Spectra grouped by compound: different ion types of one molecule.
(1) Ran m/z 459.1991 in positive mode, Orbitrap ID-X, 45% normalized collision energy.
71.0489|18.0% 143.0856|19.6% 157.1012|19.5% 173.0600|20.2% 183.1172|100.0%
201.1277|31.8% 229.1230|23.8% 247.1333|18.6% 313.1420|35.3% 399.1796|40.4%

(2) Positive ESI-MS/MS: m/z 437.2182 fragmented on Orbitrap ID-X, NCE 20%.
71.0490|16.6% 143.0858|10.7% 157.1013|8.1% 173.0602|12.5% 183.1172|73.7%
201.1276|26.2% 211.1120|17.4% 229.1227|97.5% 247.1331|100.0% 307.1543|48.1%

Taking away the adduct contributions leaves 436.2099 from 459.1991 as [M+Na]+, 436.2109 from 437.2182 as [M+H]+.
1. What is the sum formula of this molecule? C23H32O8
2. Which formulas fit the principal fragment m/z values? from the [M+Na]+ precursor, 399.1796 C23H27O6+, 313.1420 C17H22NaO4+, 247.1333 C15H19O3+, 229.1230 C15H17O2+, 173.0600 C11H9O2+
3. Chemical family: Prenol lipids / Terpene lactones
4. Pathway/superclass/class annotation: Terpenoids; Sesquiterpenoids; Germacrane sesquiterpenoids
5. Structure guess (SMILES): C=C1C(=O)OC2CC(COC(=O)C(C)C)=C(C(C)CCCOC(C)=O)C(OC(C)=O)C12
6. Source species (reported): Eriophyllum lanatum
